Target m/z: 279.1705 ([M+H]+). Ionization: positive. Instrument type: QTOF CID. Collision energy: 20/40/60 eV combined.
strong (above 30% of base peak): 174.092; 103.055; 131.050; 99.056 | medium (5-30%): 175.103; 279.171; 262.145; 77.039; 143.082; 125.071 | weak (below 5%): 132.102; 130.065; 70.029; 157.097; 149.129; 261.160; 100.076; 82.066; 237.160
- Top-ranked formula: C15H22N2O3
- 2D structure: COCC(O)CN1CCNC(=O)CC1c1ccccc1
